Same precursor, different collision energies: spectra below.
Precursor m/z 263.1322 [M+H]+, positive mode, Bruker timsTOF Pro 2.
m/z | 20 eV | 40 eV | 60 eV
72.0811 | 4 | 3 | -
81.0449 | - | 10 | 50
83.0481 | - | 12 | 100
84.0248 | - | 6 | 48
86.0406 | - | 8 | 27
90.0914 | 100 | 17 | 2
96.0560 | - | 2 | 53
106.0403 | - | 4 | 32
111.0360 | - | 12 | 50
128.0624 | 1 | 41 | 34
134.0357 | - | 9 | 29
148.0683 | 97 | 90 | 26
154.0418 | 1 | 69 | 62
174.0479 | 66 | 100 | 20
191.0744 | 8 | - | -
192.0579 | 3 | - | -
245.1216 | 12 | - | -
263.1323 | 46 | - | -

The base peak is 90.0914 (C4H12NO+) when the collision energy is low and 83.0481 (C5H7O+) when it is high.
Formula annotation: C10H16F2N4O2. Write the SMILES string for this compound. C(C)C(CO)NC(=O)Nc1ccn(CC(F)F)n1.
